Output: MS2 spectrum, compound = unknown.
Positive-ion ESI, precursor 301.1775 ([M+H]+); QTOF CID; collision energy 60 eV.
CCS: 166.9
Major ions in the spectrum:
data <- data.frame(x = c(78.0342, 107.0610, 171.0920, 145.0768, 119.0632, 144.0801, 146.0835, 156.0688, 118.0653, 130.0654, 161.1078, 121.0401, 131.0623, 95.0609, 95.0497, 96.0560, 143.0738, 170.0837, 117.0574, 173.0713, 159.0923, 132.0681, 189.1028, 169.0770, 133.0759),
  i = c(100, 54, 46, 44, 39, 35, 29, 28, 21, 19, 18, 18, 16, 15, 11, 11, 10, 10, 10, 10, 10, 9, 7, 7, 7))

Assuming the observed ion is [M+H]+, M is 301.1775 - 1.0073 = 300.1702 Da.
For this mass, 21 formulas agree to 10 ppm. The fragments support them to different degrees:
C15H20N6O +1.2 ppm, 93%
C12H21FN6O2 -2.6 ppm, 69%
C13H25N4O2P -4.3 ppm, 69%
C14H25ClN4O -4.9 ppm, 42%
C8H25N6O4P +9.1 ppm, 39%
Highest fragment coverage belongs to C15H20N6O, which deviates by +1.2 ppm and has RDBE 9.
Going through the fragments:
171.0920 C11H11N2+, loss of C4H10N4O
156.0688 C10H8N2+, loss of C5H13N4O
146.0835 C9H10N2+, loss of C6H11N4O
145.0768 C9H9N2+, loss of C6H12N4O
144.0801 C10H10N+, loss of C5H11N5O
107.0610 C6H7N2+, loss of C9H14N4O
78.0342 C5H4N+, loss of C10H17N5O
Pieces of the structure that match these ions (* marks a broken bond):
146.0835 *C1CN(c2ccccn2)CC1*
145.0768 *C1CN(c2ccccn2)CC1*
78.0342 *c1ccccn1
Everything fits CC1CN(c2ccccn2)CC1C(=O)NCc1ncnn1C, a C15H20N6O molecule.
